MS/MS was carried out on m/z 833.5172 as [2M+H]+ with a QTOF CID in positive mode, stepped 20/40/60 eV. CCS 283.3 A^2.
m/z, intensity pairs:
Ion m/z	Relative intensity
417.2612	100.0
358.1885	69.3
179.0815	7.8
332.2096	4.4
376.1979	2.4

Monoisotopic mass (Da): 416.2536. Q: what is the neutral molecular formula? C21H32N6O3. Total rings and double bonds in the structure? 9. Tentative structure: CC(C)NC(=O)c1cnn2c1CC(CNC(=O)CCc1nc(C(C)(C)C)no1)CC2.
